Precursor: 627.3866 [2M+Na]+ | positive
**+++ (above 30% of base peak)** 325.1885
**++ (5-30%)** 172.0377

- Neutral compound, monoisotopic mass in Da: 302.1994
- Formula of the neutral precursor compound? C18H26N2O2
- Sum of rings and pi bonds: 7
- Structure, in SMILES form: Cc1cc(C)c(C(=O)NC2CCC3CCCCC3C2)c(=O)[nH]1
- Instrument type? Bruker timsTOF Pro 2
- CE: 40 eV
- CCS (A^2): 263.2
